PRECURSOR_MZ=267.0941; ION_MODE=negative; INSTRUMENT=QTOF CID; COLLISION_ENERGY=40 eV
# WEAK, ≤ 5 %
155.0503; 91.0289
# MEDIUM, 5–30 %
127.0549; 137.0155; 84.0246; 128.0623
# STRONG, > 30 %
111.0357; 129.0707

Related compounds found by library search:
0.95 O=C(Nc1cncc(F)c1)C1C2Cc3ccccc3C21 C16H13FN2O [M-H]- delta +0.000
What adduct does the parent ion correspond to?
[M-H]-
How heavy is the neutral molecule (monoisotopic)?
268.1012
From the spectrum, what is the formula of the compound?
C16H13FN2O
Which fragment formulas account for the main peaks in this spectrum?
155.0503 C11H7O-, 137.0155 C6H2FN2O-, 129.0707 C10H9-, 128.0623 C10H8-, 127.0549 C10H7-, 111.0357 C5H4FN2-
Functional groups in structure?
amide; benzene ring; pyridine; aryl fluoride
2D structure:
O=C(Nc1ccc(F)nc1)C1C2Cc3ccccc3C21
Record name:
N-(6-fluoropyridin-3-yl)-1H,1aH,6H,6aH-cyclopropa[a]indene-1-carboxamide
